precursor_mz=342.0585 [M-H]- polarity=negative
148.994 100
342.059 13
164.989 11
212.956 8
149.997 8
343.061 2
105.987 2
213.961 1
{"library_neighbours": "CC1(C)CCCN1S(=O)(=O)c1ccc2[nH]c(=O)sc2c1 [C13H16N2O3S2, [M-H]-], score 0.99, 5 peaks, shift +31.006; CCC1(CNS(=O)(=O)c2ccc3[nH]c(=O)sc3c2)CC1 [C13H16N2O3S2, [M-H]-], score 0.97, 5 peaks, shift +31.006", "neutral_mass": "343.0660", "candidate_formulas": "C13H17N3O4S2 (-0.8 ppm), C21H10FNO3 (+3.8 ppm), C13H11F6NO3 (+4.3 ppm), C11H8F3N7O3 (+5.0 ppm), C24H9NO2 (+7.1 ppm); 96 CHNOPSFCl formulas within 10 ppm", "formula": "C13H17N3O4S2", "smiles": "C1CN(S(=O)(=O)c2ccc3[nH]c(=O)sc3c2)CCN1CCO", "name": "6-{[4-(2-hydroxyethyl)piperazin-1-yl]sulfonyl}-2,3-dihydro-1,3-benzothiazol-2-one", "instrument": "Bruker timsTOF Pro 2", "collision_energy": "40 eV", "ccs": "189.1"}
